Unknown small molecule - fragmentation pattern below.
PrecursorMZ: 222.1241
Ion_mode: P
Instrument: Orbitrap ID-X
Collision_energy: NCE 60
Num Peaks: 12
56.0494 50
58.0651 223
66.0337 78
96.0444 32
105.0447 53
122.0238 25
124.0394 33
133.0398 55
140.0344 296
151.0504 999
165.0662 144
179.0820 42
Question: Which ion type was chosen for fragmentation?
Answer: [M+H]+
Question: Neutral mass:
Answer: 221.1164
Question: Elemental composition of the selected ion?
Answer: C11H16N3O2+
Question: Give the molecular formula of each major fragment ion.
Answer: 179.0820 C9H11N2O2+, 165.0662 C8H9N2O2+, 151.0504 C7H7N2O2+, 133.0398 C7H5N2O+, 105.0447 C6H5N2+, 66.0337 C4H4N+, 58.0651 C3H8N+, 56.0494 C3H6N+
Question: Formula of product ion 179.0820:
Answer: C9H11N2O2+
Question: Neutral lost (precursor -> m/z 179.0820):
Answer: C2H5N
Question: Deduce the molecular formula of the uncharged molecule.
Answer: C11H15N3O2
Question: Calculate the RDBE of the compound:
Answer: 6
Question: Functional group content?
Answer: carboxylic acid, secondary amine, aniline nitrogen, pyridine
Question: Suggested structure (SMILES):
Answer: O=C(O)c1ccnc(N2CCCNCC2)c1
